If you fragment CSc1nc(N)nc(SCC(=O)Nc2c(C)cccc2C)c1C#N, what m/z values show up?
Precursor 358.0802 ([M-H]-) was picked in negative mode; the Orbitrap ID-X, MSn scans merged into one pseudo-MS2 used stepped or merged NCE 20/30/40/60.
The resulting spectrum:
Medium (5-30%): [41.0144 / 57.9756 [CNS-] / 117.0207 [C5HN4-] / 135.9974 [C5H2N3S-] / 137.0053 [C5H3N3S-] / 148.9926 [C5HN4S-] / 165.0238 [C6H5N4S-] / 184.0006 [C6H6N3S2-] / 211.0114 [C7H7N4S2-] / 236.0940]
Strong (30-100%): [64.0066 / 65.0144 / 90.0098 / 133.0156 / 147.9850 [C5N4S-] / 163.0084 [C6H3N4S-] / 181.0188 / 195.9881 [C6H4N4S2-] / 196.9958 [C6H5N4S2-] / 284.0971 [C14H14N5S-]]
